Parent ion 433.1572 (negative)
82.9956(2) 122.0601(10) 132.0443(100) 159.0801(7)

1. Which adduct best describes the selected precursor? [M-H]-
2. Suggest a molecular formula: C25H26N2O3S
3. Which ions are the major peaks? 159.0801 C11H11O-; 132.0443 C8H6NO-; 122.0601 C7H8NO-
4. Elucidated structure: O=C(Cc1ccc(NC(=O)C2(c3ccccc3)CCOCC2)cc1)NCc1cccs1
5. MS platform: Orbitrap ID-X
6. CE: 60% (normalized)
